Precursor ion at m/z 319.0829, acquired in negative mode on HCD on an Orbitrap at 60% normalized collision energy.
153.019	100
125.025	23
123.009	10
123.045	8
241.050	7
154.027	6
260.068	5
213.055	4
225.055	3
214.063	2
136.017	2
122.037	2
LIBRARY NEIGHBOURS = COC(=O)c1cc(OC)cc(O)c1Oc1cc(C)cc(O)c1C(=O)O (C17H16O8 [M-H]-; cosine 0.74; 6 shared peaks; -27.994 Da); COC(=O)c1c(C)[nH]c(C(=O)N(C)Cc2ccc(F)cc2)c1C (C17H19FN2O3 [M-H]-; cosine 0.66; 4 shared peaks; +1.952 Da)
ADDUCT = [M-H]-
FORMULA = C16H16O7
CLASS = Benzene and substituted derivatives / Diphenylethers
GROUPS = carboxylic acid, phenol, alcohol, methoxy, benzene ring
SMILES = c1(O)cc(C)cc(Oc2c(O)cc(OC)cc2CO)c1C(=O)O
NAME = barceloneic acid A
